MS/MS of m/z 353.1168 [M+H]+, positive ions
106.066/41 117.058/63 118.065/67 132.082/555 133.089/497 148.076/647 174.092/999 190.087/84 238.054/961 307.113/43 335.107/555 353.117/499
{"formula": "C16H20N2O5S", "fragments": "238.054 C11H12NO3S+, 174.092 C11H12NO+, 148.076 C9H10NO+", "groups": "carboxylic acid; amide; sulfonamide; benzene ring", "smiles": "CC(=O)N1CCCc2cc(S(=O)(=O)NC3CC(C(=O)O)C3)ccc21", "instrument": "Bruker timsTOF Pro 2", "collision_energy": "20/40/60 eV combined", "ccs": "190.4"}
